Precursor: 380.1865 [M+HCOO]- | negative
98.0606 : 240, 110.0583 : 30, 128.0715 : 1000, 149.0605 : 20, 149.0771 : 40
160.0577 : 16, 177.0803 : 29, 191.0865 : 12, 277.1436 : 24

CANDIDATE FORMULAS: C22H25NO2 (-0.7 ppm), C14H29N3O4S (+1.3 ppm), C17H28F3NS (-3.5 ppm), C19H26FNO3 (-4.1 ppm); 26 CHNOPSFCl formulas within 10 ppm
FORMULA: C19H26FNO3
PRECURSOR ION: C20H27FNO5-
SMILES: O=C(NCC1(Cc2ccc(F)cc2)CCCC1O)C1CCOCC1
INSTRUMENT: Bruker timsTOF Pro 2
COLLISION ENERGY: 60 eV
CCS: 201.1
